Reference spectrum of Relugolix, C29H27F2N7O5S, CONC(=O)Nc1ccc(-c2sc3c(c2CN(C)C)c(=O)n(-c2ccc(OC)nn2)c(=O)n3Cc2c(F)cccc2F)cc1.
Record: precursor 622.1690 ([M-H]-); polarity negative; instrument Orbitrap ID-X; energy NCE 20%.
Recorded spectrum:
strong (>30%): 422.115
medium (5-30%): 407.101 449.104 549.150 [C27H23F2N6O3S-] 622.172 [C29H26F2N7O5S-]
